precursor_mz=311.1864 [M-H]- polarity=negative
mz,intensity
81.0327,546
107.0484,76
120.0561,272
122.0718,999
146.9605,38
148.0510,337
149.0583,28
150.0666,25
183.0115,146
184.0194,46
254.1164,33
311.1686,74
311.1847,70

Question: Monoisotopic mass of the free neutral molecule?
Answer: 312.1950
Question: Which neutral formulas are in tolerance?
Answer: C11H21FN10 (+0.7 ppm), C11H29N4O4P (+3.3 ppm), C18H24N4O (-4.3 ppm); 13 CHNOPSFCl formulas within 5 ppm
Question: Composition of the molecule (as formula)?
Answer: C18H24N4O
Question: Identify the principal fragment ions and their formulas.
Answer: 148.0510 C7H6N3O-; 122.0718 C6H8N3-; 81.0327 C3H3N3-
Question: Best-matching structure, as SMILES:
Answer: CC(C)CC(NC(=O)C1CCn2ncnc2C1)c1ccccc1
Question: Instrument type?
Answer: Orbitrap ID-X
Question: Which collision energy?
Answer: 45% (normalized)
